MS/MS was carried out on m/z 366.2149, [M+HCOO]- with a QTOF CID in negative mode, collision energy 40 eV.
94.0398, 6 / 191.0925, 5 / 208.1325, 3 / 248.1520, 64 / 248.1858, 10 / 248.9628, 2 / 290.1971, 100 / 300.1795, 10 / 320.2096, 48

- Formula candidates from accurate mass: C16H27N5O2 (+0.7 ppm), C11H28ClN9 (+3.4 ppm), C14H32N3O3P (-4.5 ppm), C15H32ClN3O2 (-5.0 ppm); 10 CHNOPSFCl formulas within 10 ppm
- Give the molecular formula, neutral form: C16H27N5O2
- Note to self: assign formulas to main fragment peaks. 320.2096 C16H26N5O2-; 290.1971 C15H24N5O-; 248.1520 C12H18N5O-
- Which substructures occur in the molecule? amide; alcohol; piperidine; pyrimidine
- Best-matching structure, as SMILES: c1c(NC(CC)CO)ncnc1N1CCCC(CNC(C)=O)C1
